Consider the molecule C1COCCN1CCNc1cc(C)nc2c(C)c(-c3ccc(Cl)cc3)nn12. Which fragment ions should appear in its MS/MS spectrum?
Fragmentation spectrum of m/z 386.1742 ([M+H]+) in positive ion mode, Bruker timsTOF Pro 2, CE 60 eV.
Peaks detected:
# high, above 30% of base peak
114.0921 [C6H12NO+]
# mid, 5-30%
70.0660 [C4H8N+],84.0816 [C5H10N+]
# low, below 5%
86.0971 [C5H12N+]
CCS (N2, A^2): 197.1
